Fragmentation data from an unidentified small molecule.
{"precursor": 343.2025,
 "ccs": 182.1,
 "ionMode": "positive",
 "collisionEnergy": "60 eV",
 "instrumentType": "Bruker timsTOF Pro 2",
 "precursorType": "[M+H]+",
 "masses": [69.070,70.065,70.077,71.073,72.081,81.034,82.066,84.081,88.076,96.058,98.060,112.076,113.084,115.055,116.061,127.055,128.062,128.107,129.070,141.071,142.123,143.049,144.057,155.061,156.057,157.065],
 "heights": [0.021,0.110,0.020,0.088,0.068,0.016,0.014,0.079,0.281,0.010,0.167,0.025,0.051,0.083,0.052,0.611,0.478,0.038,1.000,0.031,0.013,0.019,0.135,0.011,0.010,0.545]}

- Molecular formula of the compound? C20H26N2O3
- Best-matching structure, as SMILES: CC(C)(CNC(=O)COc1cccc2ccccc12)N1CCOCC1
